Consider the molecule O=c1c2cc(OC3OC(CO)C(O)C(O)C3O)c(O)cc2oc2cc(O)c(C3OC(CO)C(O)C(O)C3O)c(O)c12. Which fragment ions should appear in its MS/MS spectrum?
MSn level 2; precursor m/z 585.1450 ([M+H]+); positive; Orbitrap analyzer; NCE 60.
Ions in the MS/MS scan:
<pre>
- m/z 257.0445 (0.170)
- m/z 261.0395 (0.071)
- m/z 271.0601 (0.082)
- m/z 273.0395 (1.000)
- m/z 285.0396 (0.166)
- m/z 299.0552 (0.387)
- m/z 303.0501 (0.572)
- m/z 313.0710 (0.118)
- m/z 323.0552 (0.074)
- m/z 327.0501 (0.113)
- m/z 339.0496 (0.178)
- m/z 351.0498 (0.107)
</pre>
